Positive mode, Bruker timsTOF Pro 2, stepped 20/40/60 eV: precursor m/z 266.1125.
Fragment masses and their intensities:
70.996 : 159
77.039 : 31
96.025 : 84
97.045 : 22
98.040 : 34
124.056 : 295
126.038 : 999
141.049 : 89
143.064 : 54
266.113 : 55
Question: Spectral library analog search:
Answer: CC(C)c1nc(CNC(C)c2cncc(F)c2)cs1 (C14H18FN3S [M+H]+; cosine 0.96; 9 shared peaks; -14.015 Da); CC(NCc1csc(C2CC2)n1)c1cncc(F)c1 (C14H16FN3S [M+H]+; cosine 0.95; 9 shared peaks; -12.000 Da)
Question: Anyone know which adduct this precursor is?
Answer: [M+H]+
Question: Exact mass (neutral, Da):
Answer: 265.1049
Question: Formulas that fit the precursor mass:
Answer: C7H15F4N3O3 (+1.0 ppm), C13H16FN3S (+1.2 ppm), C8H19N5OS2 (+8.0 ppm), C9H16FN3O5 (-8.2 ppm); 17 CHNOPSFCl formulas within 10 ppm
Question: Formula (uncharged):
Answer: C13H16FN3S
Question: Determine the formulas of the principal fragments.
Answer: 143.064 C6H11N2S+; 141.049 C6H9N2S+; 126.038 C6H8NS+; 124.056 C7H7FN+; 96.025 C5H3FN+
Question: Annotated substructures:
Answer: secondary amine, pyridine, thiazole, aryl fluoride
Question: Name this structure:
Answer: [(2-ethyl-1,3-thiazol-4-yl)methyl][(1S)-1-(5-fluoropyridin-3-yl)ethyl]amine
Question: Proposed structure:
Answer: CCc1nc(CNC(C)c2cncc(F)c2)cs1
